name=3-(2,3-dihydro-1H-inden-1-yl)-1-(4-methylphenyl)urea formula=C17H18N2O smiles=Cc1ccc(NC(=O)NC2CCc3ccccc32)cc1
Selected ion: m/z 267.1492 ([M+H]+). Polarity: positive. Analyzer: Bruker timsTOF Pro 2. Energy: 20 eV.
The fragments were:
151.087 (100), 117.070 (58), 108.081 (10), 134.061 (3)
CCS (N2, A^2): 164.8
